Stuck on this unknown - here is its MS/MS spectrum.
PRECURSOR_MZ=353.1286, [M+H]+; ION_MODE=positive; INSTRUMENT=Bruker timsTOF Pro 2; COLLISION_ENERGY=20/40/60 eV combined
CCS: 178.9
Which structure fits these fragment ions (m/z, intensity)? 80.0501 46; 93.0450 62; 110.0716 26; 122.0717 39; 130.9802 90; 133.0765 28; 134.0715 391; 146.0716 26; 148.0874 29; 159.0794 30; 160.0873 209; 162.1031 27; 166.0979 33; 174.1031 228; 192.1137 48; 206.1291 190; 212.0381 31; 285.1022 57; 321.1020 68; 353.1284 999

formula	C15H20N4O4S
smiles	N(CC1CC(OC)CN1c1cc(C)ncn1)S(=O)(=O)c1ccco1
